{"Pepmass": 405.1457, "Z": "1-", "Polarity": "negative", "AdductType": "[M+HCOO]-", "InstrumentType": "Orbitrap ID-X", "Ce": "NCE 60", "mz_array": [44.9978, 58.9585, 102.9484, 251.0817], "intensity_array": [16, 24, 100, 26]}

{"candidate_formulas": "C22H20N2O3 (+0.3 ppm), C16H25ClF4O2 (-1.2 ppm), C12H26FN2O7P (+3.7 ppm); 42 CHNOPSFCl formulas within 5 ppm", "formula": "C22H20N2O3"}
